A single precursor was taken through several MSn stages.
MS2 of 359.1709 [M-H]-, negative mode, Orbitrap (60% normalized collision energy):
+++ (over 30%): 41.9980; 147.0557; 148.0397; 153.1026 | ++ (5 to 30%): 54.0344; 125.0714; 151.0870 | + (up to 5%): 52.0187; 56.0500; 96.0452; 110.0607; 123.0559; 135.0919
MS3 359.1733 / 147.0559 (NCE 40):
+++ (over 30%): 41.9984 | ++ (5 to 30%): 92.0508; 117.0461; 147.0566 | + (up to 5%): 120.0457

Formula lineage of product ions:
C18H23N4O4-, minus C10H16N2O3 gives C8H7N2O-
Which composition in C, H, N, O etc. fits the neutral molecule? C18H24N4O4. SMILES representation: NC(=O)COc1cccc(CNC(=O)N2CCCC2C(=O)NC2CC2)c1.
